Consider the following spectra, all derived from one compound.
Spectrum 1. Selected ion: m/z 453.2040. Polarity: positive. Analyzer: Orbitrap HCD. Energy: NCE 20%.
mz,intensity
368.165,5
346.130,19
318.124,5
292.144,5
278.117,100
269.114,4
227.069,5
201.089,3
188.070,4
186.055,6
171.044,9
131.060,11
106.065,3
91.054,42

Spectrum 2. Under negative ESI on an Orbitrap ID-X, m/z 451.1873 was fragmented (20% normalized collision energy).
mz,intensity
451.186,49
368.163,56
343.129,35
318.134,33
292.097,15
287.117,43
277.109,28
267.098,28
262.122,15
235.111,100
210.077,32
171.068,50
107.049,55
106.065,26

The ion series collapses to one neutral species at 452.1967 from 453.2040 as [M+H]+, 452.1946 from 451.1873 as [M-H]-.
Formula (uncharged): C26H24N6O2. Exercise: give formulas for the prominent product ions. from the [M+H]+ precursor, 368.165 C25H22NO2+; 346.130 C19H16N5O2+; 278.117 C18H16NO2+; 269.114 C13H13N6O+; 91.054 C7H7+. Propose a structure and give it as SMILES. CC1=C(C(=O)Nc2ccccc2C)C(c2ccccc2OCc2ccccc2)n2nnnc2N1.
